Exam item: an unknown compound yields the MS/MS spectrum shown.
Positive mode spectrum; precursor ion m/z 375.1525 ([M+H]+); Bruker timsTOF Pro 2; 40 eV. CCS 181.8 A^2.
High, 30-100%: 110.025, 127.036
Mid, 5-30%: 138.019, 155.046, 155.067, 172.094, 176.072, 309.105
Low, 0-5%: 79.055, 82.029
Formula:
C20H20F2N2O3
Q: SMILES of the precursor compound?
C(c1c(F)cccc1F)C(C)NC(=O)CN1C(=O)C2C3C=CC(C3)C2C1=O
